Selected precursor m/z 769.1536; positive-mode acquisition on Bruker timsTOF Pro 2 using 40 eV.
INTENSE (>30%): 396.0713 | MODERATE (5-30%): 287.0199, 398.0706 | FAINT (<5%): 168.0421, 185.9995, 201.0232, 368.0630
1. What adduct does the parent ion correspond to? [2M+Na]+
2. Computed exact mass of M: 373.0820
3. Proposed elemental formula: C14H14F3N5O2S
4. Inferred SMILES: O=C(CSc1nnnn1C1CC1)NCc1ccccc1OC(F)(F)F
